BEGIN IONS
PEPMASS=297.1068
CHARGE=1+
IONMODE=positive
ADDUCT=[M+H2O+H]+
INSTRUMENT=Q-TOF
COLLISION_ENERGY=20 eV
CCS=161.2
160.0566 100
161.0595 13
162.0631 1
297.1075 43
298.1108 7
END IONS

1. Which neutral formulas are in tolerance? C11H16F2N2O2S (-3.9 ppm), C11H13F3N2O3 (+4.1 ppm), C9H10F4N6 (-4.8 ppm), C7H12F2N8S (+5.7 ppm); 32 CHNOPSFCl formulas within 10 ppm
2. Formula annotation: C11H13F3N2O3
3. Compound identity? 3-methoxy-N-[2-oxo-1-(2,2,2-trifluoroethyl)-1,2-dihydropyridin-3-yl]propanamide
4. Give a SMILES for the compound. COCCC(=O)Nc1cccn(CC(F)(F)F)c1=O
